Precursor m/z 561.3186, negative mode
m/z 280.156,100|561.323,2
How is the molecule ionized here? [2M-H]-
Formula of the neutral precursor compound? C15H23NO4
What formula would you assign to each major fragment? 280.156 C15H22NO4-
Which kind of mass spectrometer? Bruker timsTOF Pro 2
Energy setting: 20 eV
CCS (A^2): 239.2
